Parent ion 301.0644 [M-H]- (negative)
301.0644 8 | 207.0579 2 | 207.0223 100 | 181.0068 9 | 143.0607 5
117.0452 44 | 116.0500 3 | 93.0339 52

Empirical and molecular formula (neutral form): C15H14N2O3S
Rings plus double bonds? 10
Tentative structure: O=S(=O)(CCOc1ccccc1)c1nc2ccccc2[nH]1
MS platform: Orbitrap ID-X
CE: NCE 15/20/60 merged
